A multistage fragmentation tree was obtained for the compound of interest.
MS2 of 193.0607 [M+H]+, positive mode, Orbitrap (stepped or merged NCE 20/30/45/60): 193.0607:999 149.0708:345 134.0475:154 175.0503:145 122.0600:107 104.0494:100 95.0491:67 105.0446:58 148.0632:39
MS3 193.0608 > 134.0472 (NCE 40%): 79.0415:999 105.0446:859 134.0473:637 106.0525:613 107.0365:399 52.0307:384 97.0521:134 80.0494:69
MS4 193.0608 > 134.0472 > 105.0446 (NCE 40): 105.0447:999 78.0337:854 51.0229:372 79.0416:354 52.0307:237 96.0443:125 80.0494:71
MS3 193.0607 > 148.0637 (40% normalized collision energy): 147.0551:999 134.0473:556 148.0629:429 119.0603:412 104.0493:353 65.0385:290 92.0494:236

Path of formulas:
C9H9N2O3+ -(C2H3O2)-> C7H6N2O+ -(CHO)-> C6H5N2+
C9H9N2O3+ -(CHO2)-> C8H8N2O+
Identify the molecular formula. C9H8N2O3. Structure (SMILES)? Oc1cc(C(=O)O)cc2cnn(C)c12.
